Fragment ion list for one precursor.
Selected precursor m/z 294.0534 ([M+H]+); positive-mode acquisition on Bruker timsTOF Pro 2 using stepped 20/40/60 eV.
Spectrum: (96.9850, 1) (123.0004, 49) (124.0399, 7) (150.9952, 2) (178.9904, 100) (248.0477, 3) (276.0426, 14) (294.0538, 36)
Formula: C14H12ClNO4
Smiles: O=C(O)C1CCN(C(=O)c2cc3cccc(Cl)c3o2)C1
Name: 1-(7-chloro-1-benzofuran-2-carbonyl)pyrrolidine-3-carboxylic acid
